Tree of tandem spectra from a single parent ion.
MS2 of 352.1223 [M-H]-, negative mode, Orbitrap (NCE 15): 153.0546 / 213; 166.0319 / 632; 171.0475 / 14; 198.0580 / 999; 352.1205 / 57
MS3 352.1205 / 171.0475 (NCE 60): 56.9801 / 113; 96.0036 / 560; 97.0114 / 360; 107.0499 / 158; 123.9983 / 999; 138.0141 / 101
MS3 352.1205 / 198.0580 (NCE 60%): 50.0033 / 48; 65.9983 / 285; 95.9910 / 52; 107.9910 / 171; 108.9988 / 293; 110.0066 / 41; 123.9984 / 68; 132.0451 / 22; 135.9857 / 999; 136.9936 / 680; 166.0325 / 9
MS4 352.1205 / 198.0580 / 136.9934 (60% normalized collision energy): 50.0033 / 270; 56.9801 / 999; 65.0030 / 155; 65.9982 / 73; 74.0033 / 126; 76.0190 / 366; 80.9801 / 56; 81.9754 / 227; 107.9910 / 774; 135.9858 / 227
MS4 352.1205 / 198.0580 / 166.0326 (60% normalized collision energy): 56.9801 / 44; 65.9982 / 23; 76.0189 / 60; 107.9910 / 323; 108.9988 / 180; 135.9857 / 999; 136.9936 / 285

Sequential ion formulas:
C17H22NO5S-, minus C9H11NO3 gives C8H11O2S-
C17H22NO5S-, minus C8H10O3 gives C9H12NO2S-, minus C3H9O gives C6H3NOS-
C17H22NO5S-, minus C8H10O3 gives C9H12NO2S-, minus CH4O gives C8H8NOS-
Elemental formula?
C17H23NO5S
Compound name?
2-({[3-(methoxycarbonyl)-5-propylthien-2-yl]amino}carbonyl)cyclohexanecarboxylic acid
Which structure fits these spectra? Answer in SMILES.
CCCc1cc(C(=O)OC)c(NC(=O)C2CCCCC2C(=O)O)s1
